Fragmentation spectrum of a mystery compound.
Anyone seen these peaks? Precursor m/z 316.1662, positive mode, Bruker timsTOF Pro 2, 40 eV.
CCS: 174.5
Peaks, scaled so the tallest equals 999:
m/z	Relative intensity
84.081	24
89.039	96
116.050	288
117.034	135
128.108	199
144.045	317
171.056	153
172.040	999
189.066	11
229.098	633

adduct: [M+H]+
formula: C17H21N3O3
smiles: CC(CN1CCOCC1)NC(=O)c1ocnc1-c1ccccc1
